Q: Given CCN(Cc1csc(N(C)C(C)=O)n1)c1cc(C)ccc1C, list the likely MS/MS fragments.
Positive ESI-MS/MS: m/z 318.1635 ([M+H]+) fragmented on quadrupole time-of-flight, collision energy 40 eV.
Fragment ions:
127.033[100%]
128.017[35%]
169.043[16%]
83.061[10%]
100.022[9%]
134.097[7%]
186.128[5%]
148.112[2%]
86.007[2%]
149.120[2%]
CCS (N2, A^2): 176.1
